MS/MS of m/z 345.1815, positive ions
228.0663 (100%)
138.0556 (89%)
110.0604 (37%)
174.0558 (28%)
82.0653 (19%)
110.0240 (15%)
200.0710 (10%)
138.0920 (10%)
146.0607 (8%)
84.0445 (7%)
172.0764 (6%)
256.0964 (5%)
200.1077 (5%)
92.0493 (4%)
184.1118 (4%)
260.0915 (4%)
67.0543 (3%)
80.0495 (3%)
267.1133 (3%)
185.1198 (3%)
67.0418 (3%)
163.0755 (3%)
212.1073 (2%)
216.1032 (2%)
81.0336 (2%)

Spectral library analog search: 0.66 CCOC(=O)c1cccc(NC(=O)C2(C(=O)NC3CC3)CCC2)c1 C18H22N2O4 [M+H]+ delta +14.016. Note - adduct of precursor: [M+H]+. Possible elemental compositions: C19H24N2O4 (+1.8 ppm), C18H29ClO4 (-3.5 ppm), C9H26Cl2N10 (+6.8 ppm), C10H23F3N8S (+6.9 ppm); 52 CHNOPSFCl formulas within 10 ppm. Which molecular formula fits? C19H24N2O4. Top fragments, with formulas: 228.0663 C13H10NO3+, 174.0558 C10H8NO2+, 138.0556 C7H8NO2+, 110.0604 C6H8NO+, 82.0653 C5H8N+. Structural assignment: COC(=O)c1cc(NC(=O)C2(C(=O)NC3CC3)CCC2)cc(C)c1C. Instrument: Bruker timsTOF Pro 2. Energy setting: 40 eV. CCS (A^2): 190.5.
